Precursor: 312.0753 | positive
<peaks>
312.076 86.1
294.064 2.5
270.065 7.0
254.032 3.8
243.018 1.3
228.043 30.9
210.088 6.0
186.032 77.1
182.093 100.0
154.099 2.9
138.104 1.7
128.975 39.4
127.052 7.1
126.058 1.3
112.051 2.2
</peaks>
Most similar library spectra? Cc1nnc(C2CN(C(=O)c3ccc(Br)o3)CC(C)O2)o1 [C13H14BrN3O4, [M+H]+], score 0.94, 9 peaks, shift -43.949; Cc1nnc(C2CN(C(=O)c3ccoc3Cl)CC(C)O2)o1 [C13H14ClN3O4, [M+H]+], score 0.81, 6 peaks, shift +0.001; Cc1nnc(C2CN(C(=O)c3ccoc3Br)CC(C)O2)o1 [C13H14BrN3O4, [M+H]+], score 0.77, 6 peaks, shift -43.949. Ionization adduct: [M+H]+. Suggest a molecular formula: C13H14ClN3O4. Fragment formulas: 186.032 C8H9ClNO2+, 182.093 C8H12N3O2+, 128.975 C5H2ClO2+. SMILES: Cc1nnc(C2CN(C(=O)c3ccc(Cl)o3)CC(C)O2)o1. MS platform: Bruker timsTOF Pro 2. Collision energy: 20 eV. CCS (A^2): 166.0.
